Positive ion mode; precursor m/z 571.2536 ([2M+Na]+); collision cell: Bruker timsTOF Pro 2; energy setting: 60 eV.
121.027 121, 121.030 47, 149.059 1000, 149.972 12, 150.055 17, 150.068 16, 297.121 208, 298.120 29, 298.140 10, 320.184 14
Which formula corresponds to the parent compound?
C15H18N2O3
Annotated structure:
CCOc1ccc(C(=O)N(C)Cc2cc(C)on2)cc1
